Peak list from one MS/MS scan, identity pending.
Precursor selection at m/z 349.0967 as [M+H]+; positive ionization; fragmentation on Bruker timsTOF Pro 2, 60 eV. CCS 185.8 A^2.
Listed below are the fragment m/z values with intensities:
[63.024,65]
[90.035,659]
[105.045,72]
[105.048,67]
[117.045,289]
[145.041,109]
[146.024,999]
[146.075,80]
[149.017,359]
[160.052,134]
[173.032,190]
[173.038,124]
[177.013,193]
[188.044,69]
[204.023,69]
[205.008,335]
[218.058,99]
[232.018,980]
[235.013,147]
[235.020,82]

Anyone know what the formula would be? C15H16N4O4S. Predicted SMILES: C=CCNC(=O)CSc1nc2nc(C)cc(C(=O)OC)c2c(=O)[nH]1.
